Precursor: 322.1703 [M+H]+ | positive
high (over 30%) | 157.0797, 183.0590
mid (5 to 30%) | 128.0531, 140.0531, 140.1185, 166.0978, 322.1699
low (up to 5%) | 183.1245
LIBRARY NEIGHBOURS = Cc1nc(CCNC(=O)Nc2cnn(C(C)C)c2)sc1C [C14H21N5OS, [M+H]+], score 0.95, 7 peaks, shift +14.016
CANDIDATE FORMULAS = C15H23N5OS (+2.2 ppm), C13H28N3O2PS (-3.0 ppm), C17H24ClN3O (+7.0 ppm), C17H21F2N3O (-7.0 ppm); 26 CHNOPSFCl formulas within 10 ppm
FORMULA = C15H23N5OS
FRAGMENTS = 183.0590 C8H11N2OS+, 166.0978 C8H12N3O+, 157.0797 C7H13N2S+, 140.1185 C7H14N3+, 140.0531 C7H10NS+
RDBE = 7
SMILES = Cc1csc(C(C)CNC(=O)Nc2cnn(CC(C)C)c2)n1
NAME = 1-[2-(4-methyl-1,3-thiazol-2-yl)propyl]-3-[1-(2-methylpropyl)-1H-pyrazol-4-yl]urea
INSTRUMENT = Bruker timsTOF Pro 2
COLLISION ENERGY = 20 eV
CCS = 182.5
